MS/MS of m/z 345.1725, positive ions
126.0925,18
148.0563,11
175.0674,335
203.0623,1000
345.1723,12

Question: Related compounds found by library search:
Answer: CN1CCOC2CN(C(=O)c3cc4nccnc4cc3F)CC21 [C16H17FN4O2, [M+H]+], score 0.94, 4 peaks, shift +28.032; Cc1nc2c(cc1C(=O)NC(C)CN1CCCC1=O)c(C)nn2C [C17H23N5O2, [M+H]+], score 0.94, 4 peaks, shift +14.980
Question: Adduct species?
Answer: [M+H]+
Question: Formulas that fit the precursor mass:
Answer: C18H21FN4O2 (+1.1 ppm), C16H26FN2O3P (-3.7 ppm), C16H20F4N4 (+8.2 ppm), C13H19F3N8 (-9.5 ppm); 52 CHNOPSFCl formulas within 10 ppm
Question: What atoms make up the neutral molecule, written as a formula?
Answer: C18H21FN4O2
Question: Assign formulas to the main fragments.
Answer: 203.0623 C11H8FN2O+; 175.0674 C10H8FN2+
Question: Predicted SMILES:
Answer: Cc1nc2cc(F)cc(C(=O)N3CC4OCCN(C)C4C3)c2nc1C
Question: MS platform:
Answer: Bruker timsTOF Pro 2
Question: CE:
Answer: 40 eV
Question: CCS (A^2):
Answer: 180.2
